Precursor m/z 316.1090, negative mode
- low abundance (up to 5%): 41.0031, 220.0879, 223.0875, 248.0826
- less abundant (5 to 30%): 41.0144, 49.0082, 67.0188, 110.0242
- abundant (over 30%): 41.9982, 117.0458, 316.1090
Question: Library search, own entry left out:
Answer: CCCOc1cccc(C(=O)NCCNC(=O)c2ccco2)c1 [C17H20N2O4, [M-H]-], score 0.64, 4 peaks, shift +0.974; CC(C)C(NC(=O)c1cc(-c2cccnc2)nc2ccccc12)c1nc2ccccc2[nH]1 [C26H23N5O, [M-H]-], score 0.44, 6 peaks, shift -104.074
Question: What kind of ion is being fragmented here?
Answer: [M-H]-
Question: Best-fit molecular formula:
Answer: C19H15N3O2
Question: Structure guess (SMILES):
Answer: c1ccc(C(=O)NC(c2ccccc2)c2nc3ccccc3[nH]2)o1
Question: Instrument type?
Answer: Orbitrap ID-X, MSn scans merged into one pseudo-MS2
Question: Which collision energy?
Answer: stepped or merged NCE 20/40/45/60
